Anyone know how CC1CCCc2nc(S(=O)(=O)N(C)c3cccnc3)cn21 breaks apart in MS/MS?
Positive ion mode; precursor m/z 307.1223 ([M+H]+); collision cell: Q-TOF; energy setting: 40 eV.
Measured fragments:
peaks <- data.frame(mz_values = c(69.070, 79.042, 79.054, 80.049, 96.081, 107.061, 108.068, 123.092, 135.092, 136.100, 137.107, 151.087, 155.064, 183.059, 199.054, 243.160),
  intensity_values = c(3, 11, 3, 4, 78, 100, 56, 2, 28, 20, 14, 29, 7, 4, 28, 3),
  ion = c("C5H9+", "C5H5N+", NA, "C5H6N+", NA, "C6H7N2+", "C6H8N2+", "C7H11N2+", "C8H11N2+", "C8H12N2+", "C8H13N2+", NA, "C7H11N2S+", "C8H11N2OS+", "C8H11N2O2S+", NA))
